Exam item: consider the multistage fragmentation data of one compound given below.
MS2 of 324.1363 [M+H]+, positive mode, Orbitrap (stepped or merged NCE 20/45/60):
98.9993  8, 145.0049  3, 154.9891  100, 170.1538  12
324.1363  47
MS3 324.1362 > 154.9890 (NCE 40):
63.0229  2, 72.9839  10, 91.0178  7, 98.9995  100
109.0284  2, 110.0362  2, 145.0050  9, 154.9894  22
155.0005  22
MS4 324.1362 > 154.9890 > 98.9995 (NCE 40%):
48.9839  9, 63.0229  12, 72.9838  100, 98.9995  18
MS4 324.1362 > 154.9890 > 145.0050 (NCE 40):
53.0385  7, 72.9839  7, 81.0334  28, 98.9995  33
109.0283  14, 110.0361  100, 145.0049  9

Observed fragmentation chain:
C17H23ClNO3+ -(C10H19NO)-> C7H4ClO2+ -(C2O2)-> C5H4Cl+
formula: C17H22ClNO3
smiles: O=C(c1ccc(O)c(Cl)c1)N1CCC(C2CCOCC2)CC1
